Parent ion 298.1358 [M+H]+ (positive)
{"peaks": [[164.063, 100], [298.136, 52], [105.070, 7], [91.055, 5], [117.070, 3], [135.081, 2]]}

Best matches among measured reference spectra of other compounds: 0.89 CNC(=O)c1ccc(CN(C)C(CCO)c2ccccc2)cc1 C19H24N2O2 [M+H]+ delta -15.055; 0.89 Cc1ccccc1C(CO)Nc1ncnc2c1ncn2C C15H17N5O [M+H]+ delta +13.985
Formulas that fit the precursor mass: C9H18ClF2N7 (+1.7 ppm), C11H24ClN3O2S (+2.5 ppm), C17H16FN3O (+2.6 ppm), C16H21ClFNO (-3.5 ppm); 25 CHNOPSFCl formulas within 10 ppm
Molecular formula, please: C17H16FN3O
Formula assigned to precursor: C17H17FN3O+
Precursor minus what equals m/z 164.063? C9H10O
Canonical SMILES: OCCC(Nc1ncnc2ccc(F)cc12)c1ccccc1
Instrument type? Bruker timsTOF Pro 2
CE: 20 eV
CCS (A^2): 169.5
